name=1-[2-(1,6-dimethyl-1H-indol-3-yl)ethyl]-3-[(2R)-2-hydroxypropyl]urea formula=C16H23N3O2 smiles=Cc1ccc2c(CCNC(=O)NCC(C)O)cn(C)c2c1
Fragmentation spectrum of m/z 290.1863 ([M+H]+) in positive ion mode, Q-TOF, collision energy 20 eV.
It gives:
strong (>30%): 172.113 215.118
medium (5-30%): 76.076
